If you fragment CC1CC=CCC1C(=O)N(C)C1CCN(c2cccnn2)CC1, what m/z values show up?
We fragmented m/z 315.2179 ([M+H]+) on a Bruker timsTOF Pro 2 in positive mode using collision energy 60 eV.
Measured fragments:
TALL [>30%]: [108.056]
MEDIUM [5-30%]: [67.054, 81.045, 93.070, 95.086, 134.072, 162.103]
SHORT [<5%]: [136.088]
Collision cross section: 176.4
